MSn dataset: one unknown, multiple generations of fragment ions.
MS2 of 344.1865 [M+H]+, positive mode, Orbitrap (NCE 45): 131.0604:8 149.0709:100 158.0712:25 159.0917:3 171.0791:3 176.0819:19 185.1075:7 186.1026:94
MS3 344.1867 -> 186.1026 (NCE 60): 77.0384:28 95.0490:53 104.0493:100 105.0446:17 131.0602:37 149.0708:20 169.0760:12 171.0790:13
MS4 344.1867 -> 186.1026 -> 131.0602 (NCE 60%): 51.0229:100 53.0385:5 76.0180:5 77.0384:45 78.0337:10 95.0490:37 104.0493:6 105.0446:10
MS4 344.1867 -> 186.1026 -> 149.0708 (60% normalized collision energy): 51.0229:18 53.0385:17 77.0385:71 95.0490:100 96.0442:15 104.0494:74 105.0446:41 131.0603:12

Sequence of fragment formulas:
C21H22N5+ -(C10H10N2)-> C11H12N3+ -(C3H5N)-> C8H7N2+
Q: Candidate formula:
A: C21H21N5
Q: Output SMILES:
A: Cc1cc(C)c(C#N)c(N2CC(n3c(C4CC4)nc4ccccc43)C2)n1
Q: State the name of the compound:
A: 2-[3-(2-cyclopropyl-1H-1,3-benzodiazol-1-yl)azetidin-1-yl]-4,6-dimethylpyridine-3-carbonitrile
